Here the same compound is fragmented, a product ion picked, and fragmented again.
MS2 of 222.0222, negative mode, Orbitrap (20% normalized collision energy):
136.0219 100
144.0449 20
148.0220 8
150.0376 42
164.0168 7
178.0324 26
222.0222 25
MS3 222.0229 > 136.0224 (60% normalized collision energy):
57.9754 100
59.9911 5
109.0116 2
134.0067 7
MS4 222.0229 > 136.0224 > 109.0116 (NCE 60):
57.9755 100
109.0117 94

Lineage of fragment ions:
C10H8NO3S- -(C3H2O3)-> C7H6NS- -(CHN)-> C6H5S-
{"adduct": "[M-H]-", "formula": "C10H9NO3S", "smiles": "O=C(O)CN1C(=O)CSc2ccccc21"}
